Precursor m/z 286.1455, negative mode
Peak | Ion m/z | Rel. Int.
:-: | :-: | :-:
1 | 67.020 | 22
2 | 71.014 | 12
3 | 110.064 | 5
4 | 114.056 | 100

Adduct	[M-H]-
Neutral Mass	287.1521
Formula	C17H21NO3
Smiles	O=C(CC1CC(c2ccccc2)C1)NC1CC(C(=O)O)C1
Instrument	Bruker timsTOF Pro 2
Collision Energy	60 eV
Ccs	175.1
